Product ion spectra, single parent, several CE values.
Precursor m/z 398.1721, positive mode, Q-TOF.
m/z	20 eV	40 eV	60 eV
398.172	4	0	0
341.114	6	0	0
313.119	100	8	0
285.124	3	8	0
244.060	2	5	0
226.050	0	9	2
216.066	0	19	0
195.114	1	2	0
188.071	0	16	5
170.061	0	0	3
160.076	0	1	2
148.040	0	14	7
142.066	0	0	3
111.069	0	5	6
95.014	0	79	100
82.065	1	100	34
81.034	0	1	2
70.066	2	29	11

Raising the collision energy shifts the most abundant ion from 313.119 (C17H17N2O4+) to 95.014 (C5H3O2+).
What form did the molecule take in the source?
[M+H]+
Key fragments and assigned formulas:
313.119 C17H17N2O4+, 216.066 C12H10NO3+, 188.071 C11H10NO2+, 148.040 C8H6NO2+, 95.014 C5H3O2+, 82.065 C5H8N+, 70.066 C4H8N+
Top-ranked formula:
C21H23N3O5
Propose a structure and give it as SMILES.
O=C(Nc1cccc(OCC(=O)N2CCCC2C(=O)NC2CC2)c1)c1ccco1
What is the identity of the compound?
N-cyclopropyl-1-{2-[3-(furan-2-amido)phenoxy]acetyl}pyrrolidine-2-carboxamide
